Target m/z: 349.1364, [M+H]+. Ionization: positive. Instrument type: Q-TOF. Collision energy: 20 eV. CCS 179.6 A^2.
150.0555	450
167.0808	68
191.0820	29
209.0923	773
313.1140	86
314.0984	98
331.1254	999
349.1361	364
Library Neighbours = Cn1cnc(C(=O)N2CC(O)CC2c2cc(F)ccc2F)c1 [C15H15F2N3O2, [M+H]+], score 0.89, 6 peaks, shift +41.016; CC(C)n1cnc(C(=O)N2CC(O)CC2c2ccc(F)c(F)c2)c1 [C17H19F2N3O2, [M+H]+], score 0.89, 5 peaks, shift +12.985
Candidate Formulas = C19H22FO3P (+0.2 ppm), C18H18F2N2O3 (+1.7 ppm), C10H25FN4O4S2 (-2.9 ppm), C23H21ClO (+3.0 ppm), C8H19F3N8O2S (-3.6 ppm); 84 CHNOPSFCl formulas within 10 ppm
Formula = C18H18F2N2O3
Groups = amide, alcohol, benzene ring, pyrrolidine, aryl fluoride
Smiles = O=C(c1coc(C2CCC2)n1)N1CC(O)CC1c1cc(F)ccc1F
